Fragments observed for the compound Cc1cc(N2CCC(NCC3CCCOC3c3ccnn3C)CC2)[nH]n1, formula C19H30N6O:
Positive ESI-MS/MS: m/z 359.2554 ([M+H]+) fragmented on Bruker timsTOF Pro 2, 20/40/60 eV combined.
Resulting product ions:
+++, over 30%: [164.1191 [C9H14N3+], 179.1186 [C10H15N2O+]]
++, 5 to 30%: [95.0603 [C5H7N2+], 110.0720 [C5H8N3+], 135.0928 [C8H11N2+], 136.0874 [C7H10N3+], 181.1458 [C9H17N4+], 359.2567 [C19H31N6O+]]
Collision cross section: 188.0
